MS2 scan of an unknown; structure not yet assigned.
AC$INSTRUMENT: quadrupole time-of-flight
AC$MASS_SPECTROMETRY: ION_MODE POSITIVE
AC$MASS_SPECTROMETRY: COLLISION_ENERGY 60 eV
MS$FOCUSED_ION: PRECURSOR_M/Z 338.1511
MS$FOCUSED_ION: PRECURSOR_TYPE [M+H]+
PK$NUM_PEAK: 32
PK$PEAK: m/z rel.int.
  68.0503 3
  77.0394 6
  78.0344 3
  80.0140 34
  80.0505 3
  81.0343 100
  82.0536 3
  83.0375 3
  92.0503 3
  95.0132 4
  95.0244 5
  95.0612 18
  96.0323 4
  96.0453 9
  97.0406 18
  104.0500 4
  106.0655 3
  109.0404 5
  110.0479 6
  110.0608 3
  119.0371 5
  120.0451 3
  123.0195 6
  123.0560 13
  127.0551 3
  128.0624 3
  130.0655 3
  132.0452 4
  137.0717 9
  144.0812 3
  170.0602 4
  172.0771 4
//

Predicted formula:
C19H19N3O3
Report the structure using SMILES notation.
CCCn1nc(C(=O)N(Cc2ccco2)c2ccccc2)ccc1=O
